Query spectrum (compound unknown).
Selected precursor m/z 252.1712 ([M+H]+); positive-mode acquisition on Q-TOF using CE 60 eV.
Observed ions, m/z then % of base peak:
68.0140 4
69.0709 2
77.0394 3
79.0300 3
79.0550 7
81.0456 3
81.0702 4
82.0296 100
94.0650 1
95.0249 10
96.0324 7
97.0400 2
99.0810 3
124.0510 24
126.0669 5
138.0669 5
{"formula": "C13H21N3O2", "smiles": "CCOc1cc(N(C)CC2CCOCC2)ncn1", "name": "6-ethoxy-N-methyl-N-[(oxan-4-yl)methyl]pyrimidin-4-amine"}
